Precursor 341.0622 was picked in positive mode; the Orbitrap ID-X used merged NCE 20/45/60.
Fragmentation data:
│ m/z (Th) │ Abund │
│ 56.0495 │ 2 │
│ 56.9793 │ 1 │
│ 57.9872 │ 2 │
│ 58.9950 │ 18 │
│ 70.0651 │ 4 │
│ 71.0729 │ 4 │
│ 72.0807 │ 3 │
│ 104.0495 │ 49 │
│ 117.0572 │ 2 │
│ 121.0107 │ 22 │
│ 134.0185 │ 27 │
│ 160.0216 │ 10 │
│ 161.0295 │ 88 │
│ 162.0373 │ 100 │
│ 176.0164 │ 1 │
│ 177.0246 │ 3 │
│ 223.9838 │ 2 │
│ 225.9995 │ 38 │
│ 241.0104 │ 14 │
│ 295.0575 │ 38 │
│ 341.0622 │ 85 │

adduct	[M+H]+
fragments	225.9995 C9H8NO2S2+, 162.0373 C9H8NS+, 161.0295 C9H7NS+
diagnostic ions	72.0807 = valine immonium
formula	C14H16N2O4S2
groups	carboxylic acid, sulfonamide, benzene ring, thiazole
smiles	CC(C)C(NS(=O)(=O)c1cnc(-c2ccccc2)s1)C(=O)O
